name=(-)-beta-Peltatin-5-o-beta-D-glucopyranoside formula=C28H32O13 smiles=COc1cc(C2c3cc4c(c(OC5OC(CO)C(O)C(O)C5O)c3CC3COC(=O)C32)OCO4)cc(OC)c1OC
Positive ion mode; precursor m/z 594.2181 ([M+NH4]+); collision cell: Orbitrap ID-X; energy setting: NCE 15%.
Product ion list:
strong (>30%): 247.060 [C13H11O5+] 397.129 [C22H21O7+] 409.113 [C19H21O10+] 415.139 [C22H23O8+]
medium (5-30%): 313.107 [C18H17O5+]
weak (<5%): 577.191 [C28H33O13+]
